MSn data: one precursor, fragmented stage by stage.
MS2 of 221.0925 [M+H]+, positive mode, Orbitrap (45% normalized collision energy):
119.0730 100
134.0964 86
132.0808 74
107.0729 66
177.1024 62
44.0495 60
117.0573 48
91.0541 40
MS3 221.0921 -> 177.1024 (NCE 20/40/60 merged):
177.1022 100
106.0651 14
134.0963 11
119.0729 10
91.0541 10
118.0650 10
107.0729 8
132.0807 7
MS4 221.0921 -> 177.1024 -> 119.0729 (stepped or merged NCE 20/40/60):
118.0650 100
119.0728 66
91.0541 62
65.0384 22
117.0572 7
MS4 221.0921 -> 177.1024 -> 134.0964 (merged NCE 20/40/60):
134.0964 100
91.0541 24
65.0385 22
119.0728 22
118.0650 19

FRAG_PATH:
C11H13N2O3+ -(CO2)-> C10H13N2O+ -(C2H4NO)-> C8H9N+
C11H13N2O3+ -(CO2)-> C10H13N2O+ -(CHNO)-> C9H12N+
{"formula": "C11H12N2O3", "smiles": "Cc1cc(C(=O)O)ccc1N1CCNC1=O", "name": "3-methyl-4-(2-oxoimidazolidin-1-yl)benzoic acid"}
